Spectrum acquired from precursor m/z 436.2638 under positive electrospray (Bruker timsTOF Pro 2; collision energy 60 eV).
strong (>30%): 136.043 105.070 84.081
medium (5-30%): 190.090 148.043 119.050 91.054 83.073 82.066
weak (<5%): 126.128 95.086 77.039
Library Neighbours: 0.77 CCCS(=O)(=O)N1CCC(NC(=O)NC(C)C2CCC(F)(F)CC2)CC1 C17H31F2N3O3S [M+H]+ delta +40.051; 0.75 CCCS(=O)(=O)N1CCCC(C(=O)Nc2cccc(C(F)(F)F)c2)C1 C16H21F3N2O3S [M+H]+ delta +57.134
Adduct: [M+H]+
Candidate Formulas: C23H37N3O3S (+2.2 ppm), C16H34FN9O2S (+5.8 ppm), C17H34FN7O5 (-9.2 ppm), C17H35FN7O3P (+9.7 ppm); 64 CHNOPSFCl formulas within 10 ppm
Formula: C23H37N3O3S
Fragments: 136.043 C4H10NO2S+; 119.050 C8H7O+; 105.070 C8H9+; 91.054 C7H7+; 84.081 C5H10N+
Smiles: CCCS(=O)(=O)N1CCC(NC(=O)NCC2(c3ccccc3C)CCCCC2)CC1
